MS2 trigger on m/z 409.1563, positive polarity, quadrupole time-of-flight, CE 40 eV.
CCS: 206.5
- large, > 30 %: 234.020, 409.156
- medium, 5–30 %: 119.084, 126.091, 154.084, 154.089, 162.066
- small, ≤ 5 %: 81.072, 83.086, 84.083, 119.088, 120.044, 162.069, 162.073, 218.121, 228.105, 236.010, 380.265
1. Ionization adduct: [M+Na]+
2. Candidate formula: C21H26N2O3S
3. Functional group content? sulfone; urea; benzene ring; pyrrolidine
4. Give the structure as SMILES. Cc1ccc(C2CC(C)N(C(=O)NCc3ccccc3S(C)(=O)=O)C2)cc1
